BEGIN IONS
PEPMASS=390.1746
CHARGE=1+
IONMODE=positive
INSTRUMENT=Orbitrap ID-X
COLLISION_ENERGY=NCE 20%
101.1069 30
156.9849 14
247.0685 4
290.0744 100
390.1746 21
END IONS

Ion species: [M+H]+. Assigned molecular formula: C21H25ClFN3O. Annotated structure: Cc1ccc(C(CNC(=O)c2c(F)cccc2Cl)N2CCN(C)CC2)cc1.
